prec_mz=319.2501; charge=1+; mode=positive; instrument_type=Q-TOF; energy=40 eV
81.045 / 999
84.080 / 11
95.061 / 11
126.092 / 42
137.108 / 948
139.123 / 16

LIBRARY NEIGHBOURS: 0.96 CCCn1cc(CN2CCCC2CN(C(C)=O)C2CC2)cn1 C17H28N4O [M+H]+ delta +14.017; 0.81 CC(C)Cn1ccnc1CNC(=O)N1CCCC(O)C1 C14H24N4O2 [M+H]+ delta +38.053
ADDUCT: [M+H]+
CANDIDATE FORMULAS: C18H30N4O (+2.7 ppm), C17H35ClN2O (-3.0 ppm), C11H27FN10 (+7.6 ppm); 8 CHNOPSFCl formulas within 10 ppm
FORMULA: C18H30N4O
FRAGMENTS: 137.108 C8H13N2+, 126.092 C7H12NO+, 81.045 C4H5N2+
SMILES: CC(=O)N(CC1CCCN1Cc1cnn(CC(C)C)c1)C1CC1
NAME: N-cyclopropyl-N-[(1-{[1-(2-methylpropyl)-1H-pyrazol-4-yl]methyl}pyrrolidin-2-yl)methyl]acetamide
